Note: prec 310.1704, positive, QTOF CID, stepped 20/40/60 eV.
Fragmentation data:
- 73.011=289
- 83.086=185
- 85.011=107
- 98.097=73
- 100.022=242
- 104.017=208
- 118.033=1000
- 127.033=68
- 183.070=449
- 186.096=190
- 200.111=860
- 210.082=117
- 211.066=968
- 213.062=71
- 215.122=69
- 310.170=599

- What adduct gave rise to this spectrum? [M+H]+
- Formula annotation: C14H23N5OS
- Translate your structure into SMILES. CC(SCc1nnnn1C1CC1)C(=O)NC1CCCCC1
